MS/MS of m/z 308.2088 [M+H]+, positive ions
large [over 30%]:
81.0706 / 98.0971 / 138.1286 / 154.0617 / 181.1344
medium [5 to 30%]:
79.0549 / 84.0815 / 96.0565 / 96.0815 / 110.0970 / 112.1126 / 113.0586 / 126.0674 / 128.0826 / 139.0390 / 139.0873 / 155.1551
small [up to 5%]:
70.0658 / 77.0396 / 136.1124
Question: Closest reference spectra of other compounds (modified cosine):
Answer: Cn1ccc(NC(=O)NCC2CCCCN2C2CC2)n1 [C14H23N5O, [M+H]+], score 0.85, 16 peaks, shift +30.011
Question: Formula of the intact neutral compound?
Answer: C15H25N5O2
Question: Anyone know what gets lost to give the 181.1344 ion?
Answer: C5H9N3O
Question: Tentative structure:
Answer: N(CC1CCCCN1C1CC1)C(=O)Nc1cn(C)nc1OC
Question: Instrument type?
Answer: Bruker timsTOF Pro 2
Question: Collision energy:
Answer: 40 eV
Question: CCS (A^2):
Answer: 174.5
